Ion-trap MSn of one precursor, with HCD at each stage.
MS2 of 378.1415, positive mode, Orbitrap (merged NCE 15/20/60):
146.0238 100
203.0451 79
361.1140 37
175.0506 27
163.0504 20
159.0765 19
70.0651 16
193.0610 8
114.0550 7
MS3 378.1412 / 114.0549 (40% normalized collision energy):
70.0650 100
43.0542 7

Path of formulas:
C16H20N5O6+, minus C11H12N4O4 gives C5H8NO2+
ADDUCT	[M+H]+
FORMULA	C16H19N5O6
SMILES	NC(=O)NCCCC(NC(=O)Cn1c(=O)[nH]c2ccccc2c1=O)C(=O)O
